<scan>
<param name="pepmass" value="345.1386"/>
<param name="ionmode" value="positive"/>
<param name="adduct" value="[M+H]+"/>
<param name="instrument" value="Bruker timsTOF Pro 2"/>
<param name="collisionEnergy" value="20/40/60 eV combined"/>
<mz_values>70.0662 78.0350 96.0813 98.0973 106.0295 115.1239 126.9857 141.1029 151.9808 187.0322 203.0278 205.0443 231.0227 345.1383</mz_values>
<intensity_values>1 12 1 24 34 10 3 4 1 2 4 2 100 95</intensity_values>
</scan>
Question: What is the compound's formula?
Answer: C17H20N4O2S
Question: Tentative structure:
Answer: CN1CCC(NC(=O)c2sccc2NC(=O)c2ccncc2)CC1
